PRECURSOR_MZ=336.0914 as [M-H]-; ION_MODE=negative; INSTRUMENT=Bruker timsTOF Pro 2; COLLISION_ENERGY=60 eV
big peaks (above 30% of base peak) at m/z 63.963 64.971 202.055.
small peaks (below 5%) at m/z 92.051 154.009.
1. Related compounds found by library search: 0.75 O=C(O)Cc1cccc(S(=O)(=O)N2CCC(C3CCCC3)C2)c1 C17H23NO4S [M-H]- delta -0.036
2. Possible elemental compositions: C16H19NO5S (+0.8 ppm), C9H22ClFN3O5P (+5.1 ppm), C12H10F3N9 (-7.3 ppm), C12H21ClN3O4P (+8.5 ppm); 74 CHNOPSFCl formulas within 10 ppm
3. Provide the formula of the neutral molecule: C16H19NO5S
4. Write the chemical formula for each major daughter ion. 202.055 C8H12NO3S-, 64.971 HO2S-, 63.963 O2S-
5. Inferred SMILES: Cc1ccc(S(=O)(=O)N2CC3C4CCC(O4)C3C2)cc1C(=O)O
